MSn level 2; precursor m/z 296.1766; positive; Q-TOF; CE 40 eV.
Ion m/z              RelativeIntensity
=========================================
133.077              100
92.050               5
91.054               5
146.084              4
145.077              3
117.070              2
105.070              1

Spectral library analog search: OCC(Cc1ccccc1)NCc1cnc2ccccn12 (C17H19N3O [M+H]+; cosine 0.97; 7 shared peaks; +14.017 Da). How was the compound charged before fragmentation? [M+H]+. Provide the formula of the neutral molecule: C18H21N3O. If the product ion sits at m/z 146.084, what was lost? C9H12NO. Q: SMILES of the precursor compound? Cc1cccn2c(CNC(CO)Cc3ccccc3)cnc12.
